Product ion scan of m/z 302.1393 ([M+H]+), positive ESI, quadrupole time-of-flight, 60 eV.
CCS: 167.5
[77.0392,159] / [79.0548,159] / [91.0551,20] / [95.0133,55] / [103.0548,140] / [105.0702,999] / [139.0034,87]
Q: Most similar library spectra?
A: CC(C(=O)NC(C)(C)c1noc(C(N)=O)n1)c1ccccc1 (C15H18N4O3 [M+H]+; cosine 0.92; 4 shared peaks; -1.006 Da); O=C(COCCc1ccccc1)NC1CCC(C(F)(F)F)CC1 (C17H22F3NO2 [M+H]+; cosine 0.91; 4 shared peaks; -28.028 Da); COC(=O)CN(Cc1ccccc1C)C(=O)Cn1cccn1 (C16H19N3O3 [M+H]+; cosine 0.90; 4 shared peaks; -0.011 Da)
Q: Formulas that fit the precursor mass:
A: C9H21ClFN5O3 (+1.1 ppm), C8H21FN5O4P (+1.7 ppm), C17H19NO4 (+2.0 ppm), C15H16FN5O (-6.2 ppm); 32 CHNOPSFCl formulas within 10 ppm
Q: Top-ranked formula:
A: C17H19NO4
Q: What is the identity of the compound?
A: 5-{methyl[1-(4-methylphenyl)propan-2-yl]carbamoyl}furan-2-carboxylic acid
Q: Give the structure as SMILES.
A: Cc1ccc(CC(C)N(C)C(=O)c2ccc(C(=O)O)o2)cc1
